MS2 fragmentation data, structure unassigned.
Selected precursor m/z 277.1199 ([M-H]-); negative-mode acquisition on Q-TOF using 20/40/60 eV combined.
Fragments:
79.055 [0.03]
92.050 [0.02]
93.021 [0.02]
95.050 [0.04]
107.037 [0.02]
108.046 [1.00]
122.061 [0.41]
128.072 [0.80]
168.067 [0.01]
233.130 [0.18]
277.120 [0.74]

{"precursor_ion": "C14H17N2O4-", "formula": "C14H18N2O4", "rdbe": "7", "groups": "carboxylic acid; amide; pyridine", "name": "3-cyclopropyl-2-[2-(4-methyl-2-oxo-1,2-dihydropyridin-1-yl)acetamido]propanoic acid", "smiles": "Cc1ccn(CC(=O)NC(CC2CC2)C(=O)O)c(=O)c1"}
